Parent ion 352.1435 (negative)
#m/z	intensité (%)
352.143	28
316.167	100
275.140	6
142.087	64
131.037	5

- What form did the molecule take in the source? [M+Cl]-
- Elemental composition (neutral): C17H23N3O3
- Ion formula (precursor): C17H23ClN3O3-
- Annotate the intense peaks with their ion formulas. 316.167 C17H22N3O3-, 142.087 C7H12NO2-
- Precursor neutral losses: ClH (hydrogen chloride) to 316.167
- Give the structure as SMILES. Cc1noc(-c2ccccc2)c1NC(=O)NC(C)(C)C(C)(C)O
- Which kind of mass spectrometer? Orbitrap ID-X
- Collision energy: 20% (normalized)
